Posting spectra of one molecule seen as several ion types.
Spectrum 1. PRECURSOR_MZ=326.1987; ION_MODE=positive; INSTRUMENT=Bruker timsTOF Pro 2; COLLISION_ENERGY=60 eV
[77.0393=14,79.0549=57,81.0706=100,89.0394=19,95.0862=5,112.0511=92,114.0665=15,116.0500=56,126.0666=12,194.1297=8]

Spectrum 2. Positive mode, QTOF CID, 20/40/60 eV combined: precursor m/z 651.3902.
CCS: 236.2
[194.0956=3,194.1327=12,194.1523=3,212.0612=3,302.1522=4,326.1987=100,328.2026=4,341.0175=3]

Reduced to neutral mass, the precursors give 325.1914 from 326.1987 as [M+H]+, 325.1915 from 651.3902 as [2M+H]+.
Formula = C18H23N5O
Fragments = from the [M+H]+ precursor, 116.0500 C8H6N+, 112.0511 C4H6N3O+, 89.0394 C7H5+, 81.0706 C6H9+, 79.0549 C6H7+
Smiles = Cn1c(CC2CCCCC2NCc2ccc(C#N)cc2)n[nH]c1=O
